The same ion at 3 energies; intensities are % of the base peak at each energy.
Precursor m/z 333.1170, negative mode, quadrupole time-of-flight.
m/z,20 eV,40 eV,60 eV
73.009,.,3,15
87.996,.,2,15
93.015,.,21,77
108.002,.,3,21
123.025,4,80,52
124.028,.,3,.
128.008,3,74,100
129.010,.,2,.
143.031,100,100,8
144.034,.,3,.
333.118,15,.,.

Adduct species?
[M-H]-
What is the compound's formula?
C16H16F2N4O2
SMILES:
n1cnc(N2CCCC2)c(NC(=O)c2c(F)cc(OC)cc2F)c1
